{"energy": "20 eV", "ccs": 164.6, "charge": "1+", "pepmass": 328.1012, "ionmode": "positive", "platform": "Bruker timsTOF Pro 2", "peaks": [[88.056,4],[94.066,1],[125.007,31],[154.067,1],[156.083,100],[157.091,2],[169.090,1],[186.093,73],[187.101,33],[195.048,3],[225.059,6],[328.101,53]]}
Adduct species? [M+H]+. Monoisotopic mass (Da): 327.0941. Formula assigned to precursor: C15H19FNO4S+. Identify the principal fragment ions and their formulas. 187.101 C9H14FNO2+; 186.093 C9H13FNO2+; 156.083 C8H11FNO+. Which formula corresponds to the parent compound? C15H18FNO4S. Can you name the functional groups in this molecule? amide; sulfone; benzene ring. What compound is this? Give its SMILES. N1(C(=O)C2(S(=O)(=O)c3ccccc3)CCOCC2)CC(F)C1.
